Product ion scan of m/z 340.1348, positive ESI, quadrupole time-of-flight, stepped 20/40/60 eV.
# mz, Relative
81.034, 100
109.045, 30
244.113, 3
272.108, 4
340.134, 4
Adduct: [M+H]+
Fragments: 272.108 C16H15FNO2+, 109.045 C7H6F+, 81.034 C5H5O+
Diagnostic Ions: 109.045 = fluorobenzyl
Formula: C20H18FNO3
Rdbe: 12
Smiles: c1(OCC(=O)N(Cc2ccc(F)cc2)Cc2ccco2)ccccc1
